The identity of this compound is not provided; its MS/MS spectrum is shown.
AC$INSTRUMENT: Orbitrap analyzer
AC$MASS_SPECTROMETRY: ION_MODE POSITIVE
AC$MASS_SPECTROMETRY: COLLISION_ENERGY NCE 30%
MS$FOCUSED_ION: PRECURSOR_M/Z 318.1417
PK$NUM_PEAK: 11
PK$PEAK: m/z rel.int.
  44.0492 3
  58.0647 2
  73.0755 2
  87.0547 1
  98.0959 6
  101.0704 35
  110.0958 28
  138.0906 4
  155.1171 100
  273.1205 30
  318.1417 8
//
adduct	[M+H]+
formula	C14H18F3N3O2
smiles	NC(=O)CN1CCCC(COc2ncccc2C(F)(F)F)C1
